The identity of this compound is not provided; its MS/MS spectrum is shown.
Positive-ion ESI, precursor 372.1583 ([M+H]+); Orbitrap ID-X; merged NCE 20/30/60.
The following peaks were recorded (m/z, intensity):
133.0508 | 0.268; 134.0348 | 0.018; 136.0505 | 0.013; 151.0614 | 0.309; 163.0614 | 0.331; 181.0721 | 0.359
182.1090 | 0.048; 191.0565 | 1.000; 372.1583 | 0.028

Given [M+H]+, one obtains M = 372.1583 - 1.0073 = 371.1510 Da.
Elemental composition C17H18FN7O2 (+1.1 ppm, RDBE 12), picked from 38 formulas within 5 ppm.
Taking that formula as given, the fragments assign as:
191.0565 C8H7N4O2+, loss of C9H12FN3
182.1090 C9H13FN3+, loss of C8H6N4O2
163.0614 C7H7N4O+, loss of C10H12FN3O
151.0614 C6H7N4O+, loss of C11H12FN3O
133.0508 C6H5N4+, loss of C11H14FN3O2
Annotation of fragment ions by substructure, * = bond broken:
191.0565 *C(=O)Cn1cnc2c(cnn2C)c1=O
182.1090 *N1CCN(c2cncc(F)c2)CC1
163.0614 *Cn1cnc2c(cnn2C)c1=O
151.0614 *n1cnc2c(cnn2C)c1=O
Match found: C17H18FN7O2 / Cn1ncc2c(=O)n(CC(=O)N3CCN(c4cncc(F)c4)CC3)cnc21
Isomeric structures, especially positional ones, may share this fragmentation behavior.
